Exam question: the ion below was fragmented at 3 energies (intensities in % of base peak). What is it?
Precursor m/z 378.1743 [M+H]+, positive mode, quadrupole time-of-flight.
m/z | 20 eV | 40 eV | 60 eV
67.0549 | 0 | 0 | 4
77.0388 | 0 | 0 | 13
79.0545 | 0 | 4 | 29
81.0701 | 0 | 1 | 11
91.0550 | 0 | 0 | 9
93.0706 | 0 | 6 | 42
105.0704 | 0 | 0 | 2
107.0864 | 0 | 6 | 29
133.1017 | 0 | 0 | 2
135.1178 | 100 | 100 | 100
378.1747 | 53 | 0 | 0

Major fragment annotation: 135.1178 C10H15+; 107.0864 C8H11+; 93.0706 C7H9+; 81.0701 C6H9+; 79.0545 C6H7+; 77.0388 C6H5+. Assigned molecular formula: C20H27NO4S. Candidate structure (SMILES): O=S(C)(=O)c1ccc(OC(C)C(=O)NC23CC4CC(CC(C4)C2)C3)cc1.
